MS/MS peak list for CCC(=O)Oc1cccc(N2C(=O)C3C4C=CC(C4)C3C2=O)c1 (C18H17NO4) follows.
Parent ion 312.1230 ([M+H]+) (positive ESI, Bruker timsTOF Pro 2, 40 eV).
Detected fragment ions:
190.050/1.00[C10H8NO3+] 148.040/0.28[C8H6NO2+] 162.055/0.19[C9H8NO2+] 144.045/0.10[C9H6NO+] 134.060/0.06[C8H8NO+] 172.040/0.03[C10H6NO2+] 93.034/0.02[C6H5O+]
Ion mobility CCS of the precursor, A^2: 169.8
